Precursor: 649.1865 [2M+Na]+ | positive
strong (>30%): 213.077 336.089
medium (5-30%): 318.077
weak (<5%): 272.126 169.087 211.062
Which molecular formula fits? C14H19NO5S. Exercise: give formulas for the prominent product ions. 336.089 C14H19NNaO5S+; 318.077 C14H17NNaO4S+. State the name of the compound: 3-(2-methoxyethanesulfonamido)-5,6,7,8-tetrahydronaphthalene-2-carboxylic acid. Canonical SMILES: COCCS(=O)(=O)Nc1cc2c(cc1C(=O)O)CCCC2. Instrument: Bruker timsTOF Pro 2. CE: 60 eV. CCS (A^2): 252.2.
